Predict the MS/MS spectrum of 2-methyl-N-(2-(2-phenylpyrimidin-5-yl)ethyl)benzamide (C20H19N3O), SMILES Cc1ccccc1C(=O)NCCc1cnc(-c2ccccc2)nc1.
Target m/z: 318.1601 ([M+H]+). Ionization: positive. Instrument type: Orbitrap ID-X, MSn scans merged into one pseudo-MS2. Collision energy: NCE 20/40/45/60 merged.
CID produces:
mass	height
53.0385	15
65.0385	10
80.0492	4
91.0541	16
104.0493	5
109.0646	4
119.0490	45
156.0806	3
183.0916	100
215.1179	3
318.1597	99
